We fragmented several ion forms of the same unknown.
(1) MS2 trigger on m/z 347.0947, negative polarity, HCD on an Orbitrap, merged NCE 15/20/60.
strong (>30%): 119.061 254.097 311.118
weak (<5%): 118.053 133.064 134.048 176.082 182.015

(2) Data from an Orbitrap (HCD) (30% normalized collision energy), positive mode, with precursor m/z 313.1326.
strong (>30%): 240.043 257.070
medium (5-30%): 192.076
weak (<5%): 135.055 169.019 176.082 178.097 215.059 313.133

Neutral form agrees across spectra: 312.1253 from 347.0947 as [M+Cl]-; 312.1253 from 313.1326 as [M+H]+.
- Which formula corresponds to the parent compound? C13H20N4O3S
- List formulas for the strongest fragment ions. from the [M+H]+ precursor, 257.070 C9H13N4O3S+, 240.043 C9H10N3O3S+
- Name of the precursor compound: N-(BUTAN-2-YL)-2,5-DIMETHYL-4-(5-METHYL-1,3,4-OXADIAZOL-2-YL)-1H-PYRROLE-3-SULFONAMIDE
- Structure, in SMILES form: CCC(C)NS(=O)(=O)c1c(C)[nH]c(C)c1-c1nnc(C)o1
